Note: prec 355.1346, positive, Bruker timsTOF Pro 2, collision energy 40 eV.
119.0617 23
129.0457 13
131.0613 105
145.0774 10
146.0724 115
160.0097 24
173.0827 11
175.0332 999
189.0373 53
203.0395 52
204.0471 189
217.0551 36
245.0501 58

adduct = [M+H]+
formula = C17H18N6OS
fragments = 217.0551 C10H9N4S+, 203.0395 C9H7N4S+, 131.0613 C8H7N2+
smiles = Cn1c2ccccc2n2c(SCc3nc(C4CCCC4)no3)nnc12
